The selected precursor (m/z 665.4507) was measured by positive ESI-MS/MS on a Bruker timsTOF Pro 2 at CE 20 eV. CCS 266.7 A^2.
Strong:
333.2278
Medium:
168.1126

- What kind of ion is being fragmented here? [2M+H]+
- Neutral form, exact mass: 332.2212
- Formula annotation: C18H28N4O2
- What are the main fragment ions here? 333.2278 C18H29N4O2+, 168.1126 C8H14N3O+
- Rings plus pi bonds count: 7
- What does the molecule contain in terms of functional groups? tertiary amine; urea; piperazine
- Which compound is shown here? N-(3-cyclopropylcyclohexyl)-4-[(1,2-oxazol-3-yl)methyl]piperazine-1-carboxamide
- What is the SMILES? O=C(NC1CCCC(C2CC2)C1)N1CCN(Cc2ccon2)CC1
